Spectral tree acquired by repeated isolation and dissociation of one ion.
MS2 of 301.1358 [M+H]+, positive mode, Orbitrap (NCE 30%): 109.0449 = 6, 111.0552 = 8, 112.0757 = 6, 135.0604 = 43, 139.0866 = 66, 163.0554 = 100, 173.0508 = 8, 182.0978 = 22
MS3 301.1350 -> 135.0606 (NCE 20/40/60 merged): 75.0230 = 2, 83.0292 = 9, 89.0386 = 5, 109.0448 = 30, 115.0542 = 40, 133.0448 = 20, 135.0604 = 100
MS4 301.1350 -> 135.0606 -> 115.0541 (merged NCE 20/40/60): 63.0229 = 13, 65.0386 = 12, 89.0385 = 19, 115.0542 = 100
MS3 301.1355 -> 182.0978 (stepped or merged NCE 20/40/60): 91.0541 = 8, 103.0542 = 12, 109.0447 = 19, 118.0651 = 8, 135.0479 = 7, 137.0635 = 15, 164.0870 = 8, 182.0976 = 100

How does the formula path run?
C17H18FN2O2+ -(C8H10N2O2)-> C9H8F+ -(FH)-> C9H7+
Question: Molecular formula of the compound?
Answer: C17H17FN2O2
Question: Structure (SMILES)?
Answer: O=C(Nc1noc2c1CCCC2)C1CC1c1ccc(F)cc1
